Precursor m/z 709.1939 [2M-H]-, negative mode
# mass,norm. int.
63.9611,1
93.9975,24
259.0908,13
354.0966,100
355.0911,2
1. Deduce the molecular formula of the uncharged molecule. C15H18FN3O4S
2. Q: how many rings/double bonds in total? 8
3. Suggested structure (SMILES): CNS(=O)(=O)C1CCN(C(=O)c2cc3c(cc2F)NC(=O)CC3)C1
4. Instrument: Bruker timsTOF Pro 2
5. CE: 40 eV
6. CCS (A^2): 242.2
